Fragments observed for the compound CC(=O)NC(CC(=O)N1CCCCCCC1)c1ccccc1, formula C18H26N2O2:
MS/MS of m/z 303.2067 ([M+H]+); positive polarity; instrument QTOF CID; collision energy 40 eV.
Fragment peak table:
mz=106.066; height=100; assignment=C7H8N+
mz=131.050; height=82; assignment=C9H7O+
mz=140.108; height=43; assignment=C8H14NO+
mz=114.128; height=26; assignment=C7H16N+
mz=112.113; height=19; assignment=C7H14N+
mz=103.055; height=18; assignment=C8H7+
mz=148.076; height=15; assignment=C9H10NO+
mz=244.171; height=14; assignment=C16H22NO+
mz=156.139; height=8; assignment=C9H18NO+
mz=97.101; height=7; assignment=C7H13+
mz=84.081; height=5; assignment=C5H10N+
mz=95.086; height=4; assignment=C7H11+
